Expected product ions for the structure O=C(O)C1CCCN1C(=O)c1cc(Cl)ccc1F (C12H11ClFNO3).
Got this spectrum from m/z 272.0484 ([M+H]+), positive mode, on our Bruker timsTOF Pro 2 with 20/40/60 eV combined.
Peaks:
• m/z = 74.016 | y = 23 | label = C6H2+
• m/z = 108.985 | y = 106
• m/z = 128.991 | y = 322 | label = C6H3ClF+
• m/z = 156.987 | y = 1000 | label = C7H3ClFO+
• m/z = 226.044 | y = 298 | label = C11H10ClFNO+
CCS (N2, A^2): 154.3
